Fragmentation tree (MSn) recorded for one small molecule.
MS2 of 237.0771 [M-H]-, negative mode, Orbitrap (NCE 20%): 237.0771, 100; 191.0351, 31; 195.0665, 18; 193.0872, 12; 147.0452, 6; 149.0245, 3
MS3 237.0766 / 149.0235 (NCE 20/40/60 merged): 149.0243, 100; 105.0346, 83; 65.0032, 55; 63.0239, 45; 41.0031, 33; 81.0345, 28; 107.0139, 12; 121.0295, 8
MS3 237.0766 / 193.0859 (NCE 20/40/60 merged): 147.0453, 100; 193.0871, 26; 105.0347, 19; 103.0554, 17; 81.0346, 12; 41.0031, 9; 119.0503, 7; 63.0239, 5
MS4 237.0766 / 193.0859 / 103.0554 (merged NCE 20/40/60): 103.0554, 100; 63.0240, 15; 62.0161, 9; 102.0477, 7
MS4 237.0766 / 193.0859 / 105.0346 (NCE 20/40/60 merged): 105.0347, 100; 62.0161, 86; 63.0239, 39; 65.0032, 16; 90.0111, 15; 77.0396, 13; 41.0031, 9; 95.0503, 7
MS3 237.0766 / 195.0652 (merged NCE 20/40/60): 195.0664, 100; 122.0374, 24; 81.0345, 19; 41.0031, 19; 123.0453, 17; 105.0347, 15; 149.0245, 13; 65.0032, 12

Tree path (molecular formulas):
C12H13O5-, minus C4H8O2 gives C8H5O3-
C12H13O5-, minus CO2 gives C11H13O3-, minus C3H6O3 gives C8H7-
C12H13O5-, minus CO2 gives C11H13O3-, minus C4H8O2 gives C7H5O-
C12H13O5-, minus C2H2O gives C10H11O4-
Formula: C12H14O5
Class: Organic oxygen compounds / Organooxygen compounds
Smiles: CCOC(=O)Cc1cc(O)cc(O)c1C(C)=O
Name: Curvulin
